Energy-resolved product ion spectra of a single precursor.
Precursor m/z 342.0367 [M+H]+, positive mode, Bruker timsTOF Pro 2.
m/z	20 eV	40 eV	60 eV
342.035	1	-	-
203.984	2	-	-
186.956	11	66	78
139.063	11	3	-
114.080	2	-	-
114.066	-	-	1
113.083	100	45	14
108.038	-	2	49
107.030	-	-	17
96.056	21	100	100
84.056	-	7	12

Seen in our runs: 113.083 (C4H9N4+) tops the low-energy scan, 96.056 (C4H6N3+) tops the high-energy scan.
Which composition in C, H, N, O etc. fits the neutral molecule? C12H13BrFN5O. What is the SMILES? Cc1n[nH]c(CNC(=O)NCc2ccc(F)cc2Br)n1.
